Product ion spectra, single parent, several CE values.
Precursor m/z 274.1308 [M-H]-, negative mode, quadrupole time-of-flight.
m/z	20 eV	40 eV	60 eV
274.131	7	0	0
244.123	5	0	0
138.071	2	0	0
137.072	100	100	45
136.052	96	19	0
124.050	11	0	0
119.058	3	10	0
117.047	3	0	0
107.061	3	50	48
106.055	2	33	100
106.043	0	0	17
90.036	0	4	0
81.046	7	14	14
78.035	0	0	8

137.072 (C7H9N2O-) rules the low-energy spectrum, and 106.055 (C6H6N2-) rules the high-energy one.
- Which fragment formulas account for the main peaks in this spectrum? 137.072 C7H9N2O-; 136.052 C6H6N3O-; 107.061 C6H7N2-; 106.055 C6H6N2-; 81.046 C4H5N2-
- Molecular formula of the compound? C13H17N5O2
- What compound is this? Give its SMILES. Cc1[nH]ncc1C(=O)NCC1CCOC1c1cn[nH]c1
